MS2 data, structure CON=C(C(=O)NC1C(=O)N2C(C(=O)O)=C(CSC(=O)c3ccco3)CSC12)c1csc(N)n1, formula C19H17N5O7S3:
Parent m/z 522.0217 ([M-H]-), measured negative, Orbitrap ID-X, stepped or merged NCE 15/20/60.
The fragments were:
(126.9851,100)
(239.0235,10)
(67.0184,9)
(98.9904,7)
(394.0278,7)
(350.0379,6)
(110.0063,6)
(257.0162,6)
